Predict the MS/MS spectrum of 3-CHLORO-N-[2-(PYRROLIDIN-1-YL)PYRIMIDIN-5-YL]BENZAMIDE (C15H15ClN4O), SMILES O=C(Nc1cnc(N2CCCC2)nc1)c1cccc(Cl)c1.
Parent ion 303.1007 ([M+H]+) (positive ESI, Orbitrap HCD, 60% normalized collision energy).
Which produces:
{303.1008, 0.13}|{301.0852, 0.27}|{261.0537, 0.90}|{249.0538, 0.04}|{232.0273, 0.02}|{207.0317, 0.02}|{164.1058, 0.03}|{164.0816, 0.09}|{149.0455, 0.06}|{138.9942, 1.00}|{138.1023, 0.07}|{129.0098, 0.04}|{124.0502, 0.39}|{123.0661, 0.03}|{109.0631, 0.02}|{97.0393, 0.02}|{96.0553, 0.07}|{70.0649, 0.02}|{69.0444, 0.04}|{55.0540, 0.10}
